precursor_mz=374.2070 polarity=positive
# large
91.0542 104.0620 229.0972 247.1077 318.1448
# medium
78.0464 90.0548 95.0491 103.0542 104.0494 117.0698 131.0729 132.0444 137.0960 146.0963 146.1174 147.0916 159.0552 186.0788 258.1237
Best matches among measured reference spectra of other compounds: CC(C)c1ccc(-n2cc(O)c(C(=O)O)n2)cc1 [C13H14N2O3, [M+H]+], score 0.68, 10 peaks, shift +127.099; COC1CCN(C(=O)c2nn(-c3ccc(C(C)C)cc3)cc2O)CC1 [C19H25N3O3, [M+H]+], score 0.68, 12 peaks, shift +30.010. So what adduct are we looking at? [M+H]+. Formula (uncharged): C20H27N3O4. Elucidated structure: c1cc(C(C)C)ccc1-n1cc(O)c(C(=O)N(CC(=O)OC)C(C)CC)n1. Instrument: Orbitrap ID-X, MSn scans merged into one pseudo-MS2. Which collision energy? NCE 20/30/40/60 merged.
